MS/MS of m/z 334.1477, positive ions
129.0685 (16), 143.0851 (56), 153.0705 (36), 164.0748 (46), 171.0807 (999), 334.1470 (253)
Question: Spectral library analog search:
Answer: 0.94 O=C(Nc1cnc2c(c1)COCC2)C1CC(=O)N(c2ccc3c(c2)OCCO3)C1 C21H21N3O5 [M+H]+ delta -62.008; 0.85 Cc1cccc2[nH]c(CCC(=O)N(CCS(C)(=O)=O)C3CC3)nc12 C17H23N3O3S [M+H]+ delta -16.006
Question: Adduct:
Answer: [M+H]+
Question: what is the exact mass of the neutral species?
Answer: 333.1399
Question: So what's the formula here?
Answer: C18H23NO3S
Question: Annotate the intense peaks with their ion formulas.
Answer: 171.0807 C12H11O+, 164.0748 C6H14NO2S+, 153.0705 C12H9+, 143.0851 C11H11+
Question: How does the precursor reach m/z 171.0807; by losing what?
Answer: C6H13NO2S
Question: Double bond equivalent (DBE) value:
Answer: 8
Question: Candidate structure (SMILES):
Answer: c1cccc2c1C1(CC2)CC1C(=O)N(C)CC1CCS(=O)(=O)C1
Question: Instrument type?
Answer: Bruker timsTOF Pro 2
Question: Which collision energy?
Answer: 20 eV
Question: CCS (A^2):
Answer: 183.4
